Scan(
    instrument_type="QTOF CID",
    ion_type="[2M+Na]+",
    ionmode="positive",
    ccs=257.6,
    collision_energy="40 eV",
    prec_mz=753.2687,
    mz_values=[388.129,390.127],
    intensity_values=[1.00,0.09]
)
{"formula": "C19H24ClNO4"}
